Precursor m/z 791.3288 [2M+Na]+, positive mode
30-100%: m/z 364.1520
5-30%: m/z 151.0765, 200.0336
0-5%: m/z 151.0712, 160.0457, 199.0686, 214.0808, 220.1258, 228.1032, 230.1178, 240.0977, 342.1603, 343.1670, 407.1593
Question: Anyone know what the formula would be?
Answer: C21H24N2O5
Question: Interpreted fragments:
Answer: 364.1520 C20H23NNaO4+, 200.0336 C11H6NO3+, 151.0765 C9H11O2+
Question: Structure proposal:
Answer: COc1ccc(CN2C(=O)NC3CC2(C)Oc2c(OC)cccc23)c(OC)c1
Question: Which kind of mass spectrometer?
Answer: Bruker timsTOF Pro 2
Question: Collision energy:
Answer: 60 eV
Question: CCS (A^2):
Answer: 266.4
